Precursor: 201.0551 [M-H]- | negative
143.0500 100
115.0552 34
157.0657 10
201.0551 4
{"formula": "C12H10O3", "name": "2-Naphthoxyacetic acid", "smiles": "O=C(O)COc1ccc2ccccc2c1", "instrument": "Orbitrap ID-X, MSn scans merged into one pseudo-MS2", "collision_energy": "merged NCE 15/20/40/60"}
